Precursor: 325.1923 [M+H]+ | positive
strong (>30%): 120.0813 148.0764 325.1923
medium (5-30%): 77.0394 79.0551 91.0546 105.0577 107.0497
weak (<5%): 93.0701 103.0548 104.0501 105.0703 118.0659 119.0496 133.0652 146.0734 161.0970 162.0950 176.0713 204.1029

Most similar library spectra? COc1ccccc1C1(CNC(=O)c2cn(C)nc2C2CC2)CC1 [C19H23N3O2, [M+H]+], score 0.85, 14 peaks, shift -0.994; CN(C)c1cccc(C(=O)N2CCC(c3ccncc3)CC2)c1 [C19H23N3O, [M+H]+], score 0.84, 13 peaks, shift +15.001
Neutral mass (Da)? 324.1838
Possible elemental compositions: C17H25FN2O3 (+0.3 ppm), C14H30Cl2N4 (+0.8 ppm), C19H29ClO2 (-1.8 ppm), C20H24N2O2 (+3.8 ppm), C17H28N2O2S (-6.6 ppm); 25 CHNOPSFCl formulas within 10 ppm
Formula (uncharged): C20H24N2O2
Key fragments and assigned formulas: 176.0713 C10H10NO2+, 148.0764 C9H10NO+, 120.0813 C8H10N+, 107.0497 C7H7O+, 105.0577 C7H7N+, 91.0546 C7H7+, 79.0551 C6H7+, 77.0394 C6H5+
Any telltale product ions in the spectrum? 91.0546 = benzyl/tropylium, 77.0394 = phenyl
Structure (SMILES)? CN(C)c1cccc(C(=O)N2CCC(c3ccc(O)cc3)CC2)c1
Which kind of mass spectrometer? Bruker timsTOF Pro 2
Energy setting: stepped 20/40/60 eV
